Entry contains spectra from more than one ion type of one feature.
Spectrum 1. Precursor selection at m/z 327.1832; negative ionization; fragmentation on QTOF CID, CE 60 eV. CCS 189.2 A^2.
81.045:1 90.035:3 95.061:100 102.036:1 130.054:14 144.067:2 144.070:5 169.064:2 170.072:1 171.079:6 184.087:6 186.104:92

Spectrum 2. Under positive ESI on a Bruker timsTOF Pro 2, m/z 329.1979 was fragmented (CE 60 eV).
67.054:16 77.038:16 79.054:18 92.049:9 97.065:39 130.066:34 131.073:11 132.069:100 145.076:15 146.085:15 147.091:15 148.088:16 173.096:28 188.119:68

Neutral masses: 328.1905 from 327.1832 as [M-H]-; 328.1906 from 329.1979 as [M+H]+.
1. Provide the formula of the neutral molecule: C18H24N4O2
2. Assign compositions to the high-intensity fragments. from the [M+H]+ precursor, 188.119 C11H14N3+, 132.069 C8H8N2+, 97.065 C6H9O+, 79.054 C6H7+, 67.054 C5H7+
3. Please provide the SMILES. Cc1cc(C)n(-c2cccc(NC(=O)C(N)C3CCOCC3)c2)n1
